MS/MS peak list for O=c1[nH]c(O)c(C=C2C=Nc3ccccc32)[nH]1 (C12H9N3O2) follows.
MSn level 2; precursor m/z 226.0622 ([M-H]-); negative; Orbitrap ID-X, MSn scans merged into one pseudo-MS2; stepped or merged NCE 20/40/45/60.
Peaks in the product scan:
41.9981:191
128.0504:32
140.0505:70
154.0535:103
155.0612:286
182.0720:25
183.0560:572
226.0613:999
